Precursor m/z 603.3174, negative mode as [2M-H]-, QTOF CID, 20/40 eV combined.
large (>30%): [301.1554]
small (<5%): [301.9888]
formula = C17H22N2O3
